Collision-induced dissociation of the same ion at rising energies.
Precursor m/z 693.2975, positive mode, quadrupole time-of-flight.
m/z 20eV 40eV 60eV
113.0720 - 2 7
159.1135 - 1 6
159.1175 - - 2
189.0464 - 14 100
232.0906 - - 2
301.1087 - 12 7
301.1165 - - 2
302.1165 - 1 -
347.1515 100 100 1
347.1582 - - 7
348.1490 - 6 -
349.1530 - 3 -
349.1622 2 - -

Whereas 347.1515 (C17H20FN4O3+) is the most intense fragment under gentle conditions, 189.0464 (C10H6FN2O+) prevails under harsh ones.
Name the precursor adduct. [2M+H]+. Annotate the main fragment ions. 347.1515 C17H20FN4O3+; 189.0464 C10H6FN2O+. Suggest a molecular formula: C17H19FN4O3. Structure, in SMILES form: c1cc(-c2cc(C(=O)N3CCN(C(=O)OCC)CC3)n[nH]2)ccc1F.
